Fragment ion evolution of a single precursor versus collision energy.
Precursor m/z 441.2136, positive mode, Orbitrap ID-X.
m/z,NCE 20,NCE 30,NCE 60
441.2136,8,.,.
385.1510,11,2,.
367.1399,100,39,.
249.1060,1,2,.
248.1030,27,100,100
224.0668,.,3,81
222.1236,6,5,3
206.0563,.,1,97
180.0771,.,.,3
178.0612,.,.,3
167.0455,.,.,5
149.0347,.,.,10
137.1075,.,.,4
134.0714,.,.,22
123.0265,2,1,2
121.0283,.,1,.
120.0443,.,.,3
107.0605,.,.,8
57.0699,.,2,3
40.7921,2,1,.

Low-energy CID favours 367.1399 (C19H19N4O4+), whereas high-energy CID favours 248.1030 (C12H14N3O3+).
ADDUCT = [M+H]+
FRAGMENTS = 385.1510 C19H21N4O5+, 367.1399 C19H19N4O4+, 248.1030 C12H14N3O3+, 206.0563 C9H8N3O3+, 134.0714 C7H8N3+
FORMULA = C23H28N4O5
NAME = butyl 4-(1,3-dimethyl-2,4-dioxo-7-propyl-2,3,4,7-tetrahydro-1H-pyrrolo(2,3-d)pyrimidine-6-carboxamido)benzoate
SMILES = CCCCOC(=O)c1ccc(NC(=O)c2cc3c(=O)n(C)c(=O)n(C)c3n2CCC)cc1
